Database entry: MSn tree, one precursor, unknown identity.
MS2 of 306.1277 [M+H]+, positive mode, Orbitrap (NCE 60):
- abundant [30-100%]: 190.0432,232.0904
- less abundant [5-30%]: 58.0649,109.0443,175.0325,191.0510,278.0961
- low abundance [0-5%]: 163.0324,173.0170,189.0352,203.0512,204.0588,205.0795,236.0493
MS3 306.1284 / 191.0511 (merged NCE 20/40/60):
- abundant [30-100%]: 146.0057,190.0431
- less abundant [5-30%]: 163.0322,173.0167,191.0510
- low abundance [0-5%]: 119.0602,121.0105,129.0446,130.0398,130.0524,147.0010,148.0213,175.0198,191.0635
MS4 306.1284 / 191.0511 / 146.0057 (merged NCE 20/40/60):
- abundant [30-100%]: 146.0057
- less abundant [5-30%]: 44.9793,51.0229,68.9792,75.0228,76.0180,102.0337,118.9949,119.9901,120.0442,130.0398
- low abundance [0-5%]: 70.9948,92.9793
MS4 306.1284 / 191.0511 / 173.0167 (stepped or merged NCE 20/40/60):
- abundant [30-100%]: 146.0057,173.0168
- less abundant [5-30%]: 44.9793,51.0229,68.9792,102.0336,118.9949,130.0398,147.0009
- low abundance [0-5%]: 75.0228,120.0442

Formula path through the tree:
C15H20N3O2S+, minus C6H11O2 gives C9H9N3S+, minus CH5N2 gives C8H4NS+
C15H20N3O2S+, minus C6H11O2 gives C9H9N3S+, minus H4N gives C9H5N2S+
Question: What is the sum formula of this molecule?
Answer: C15H19N3O2S
Question: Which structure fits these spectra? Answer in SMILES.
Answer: c1(NCCC)ncnc2sc3c(c12)C(C(=O)OCC)CC3
